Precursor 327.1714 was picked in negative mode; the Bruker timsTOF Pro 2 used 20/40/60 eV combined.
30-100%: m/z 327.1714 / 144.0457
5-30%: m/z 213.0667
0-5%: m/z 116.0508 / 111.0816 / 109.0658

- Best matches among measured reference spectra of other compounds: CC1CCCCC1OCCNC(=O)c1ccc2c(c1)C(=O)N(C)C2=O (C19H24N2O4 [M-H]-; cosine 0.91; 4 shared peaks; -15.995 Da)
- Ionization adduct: [M-H]-
- Neutral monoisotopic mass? 328.1787
- Candidate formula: C19H24N2O3
- Structure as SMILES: CC1CCCCC1OCCNC(=O)c1cc2ccccc2c(=O)[nH]1
